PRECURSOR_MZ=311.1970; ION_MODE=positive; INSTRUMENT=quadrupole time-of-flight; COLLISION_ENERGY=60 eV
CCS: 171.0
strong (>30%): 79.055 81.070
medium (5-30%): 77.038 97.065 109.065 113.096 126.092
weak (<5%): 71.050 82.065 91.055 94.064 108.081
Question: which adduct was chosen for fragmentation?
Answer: [M+H]+
Question: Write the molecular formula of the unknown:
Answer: C16H26N2O4
Question: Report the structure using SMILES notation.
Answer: COC1(C(=O)N2CC3COCCC3(C(N)=O)C2)CCCCC1
Question: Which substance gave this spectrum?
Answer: (3aR,7aR)-2-(1-methoxycyclohexanecarbonyl)-octahydropyrano[3,4-c]pyrrole-7a-carboxamide
